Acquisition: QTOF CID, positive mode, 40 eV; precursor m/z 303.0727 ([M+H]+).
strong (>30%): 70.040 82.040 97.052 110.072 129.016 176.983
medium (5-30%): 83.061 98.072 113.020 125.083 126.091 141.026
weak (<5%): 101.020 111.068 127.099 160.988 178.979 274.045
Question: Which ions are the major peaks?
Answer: 176.983 C6H3F2O2S+; 160.988 C6H3F2OS+; 113.020 C6H3F2+; 98.072 C4H8N3+; 82.040 C3H4N3+; 70.040 C2H4N3+
Question: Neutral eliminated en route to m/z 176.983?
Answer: C5H10N4
Question: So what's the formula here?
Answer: C11H12F2N4O2S
Question: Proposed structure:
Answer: CCn1cnnc1CNS(=O)(=O)c1c(F)cccc1F
Question: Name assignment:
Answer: N-[(4-ethyl-4H-1,2,4-triazol-3-yl)methyl]-2,6-difluorobenzene-1-sulfonamide
